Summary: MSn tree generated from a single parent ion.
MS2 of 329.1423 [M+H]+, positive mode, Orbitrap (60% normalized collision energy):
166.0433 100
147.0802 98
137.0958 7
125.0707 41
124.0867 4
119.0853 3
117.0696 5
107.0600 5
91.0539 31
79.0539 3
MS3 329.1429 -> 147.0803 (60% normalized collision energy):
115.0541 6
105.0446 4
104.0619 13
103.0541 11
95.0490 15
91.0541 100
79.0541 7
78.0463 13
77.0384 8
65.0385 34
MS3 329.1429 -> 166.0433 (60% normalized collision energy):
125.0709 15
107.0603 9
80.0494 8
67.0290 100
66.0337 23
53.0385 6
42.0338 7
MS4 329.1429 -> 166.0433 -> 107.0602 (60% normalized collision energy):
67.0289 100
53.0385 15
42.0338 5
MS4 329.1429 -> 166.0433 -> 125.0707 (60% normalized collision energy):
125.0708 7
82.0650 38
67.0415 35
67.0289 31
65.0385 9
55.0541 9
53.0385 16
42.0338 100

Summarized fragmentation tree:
C17H21N4OS+ -(C7H10N4S)-> C10H11O+
C17H21N4OS+ -(C10H13NO)-> C7H8N3S+ -(CHNS)-> C6H7N2+
1. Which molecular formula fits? C17H20N4OS
2. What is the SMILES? Cc1cc(C)nc(NC(=S)NC(=O)c2ccc(C(C)C)cc2)n1
3. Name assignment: N-[(4,6-dimethylpyrimidin-2-yl)carbamothioyl]-4-(propan-2-yl)benzamide
